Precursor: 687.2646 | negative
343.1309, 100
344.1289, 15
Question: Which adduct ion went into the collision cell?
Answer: [2M-H]-
Question: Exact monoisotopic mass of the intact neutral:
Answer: 344.1372
Question: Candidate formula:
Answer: C18H20N2O5
Question: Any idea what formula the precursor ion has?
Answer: C36H39N4O10-
Question: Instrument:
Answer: Bruker timsTOF Pro 2
Question: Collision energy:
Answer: 20 eV
Question: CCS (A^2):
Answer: 256.4
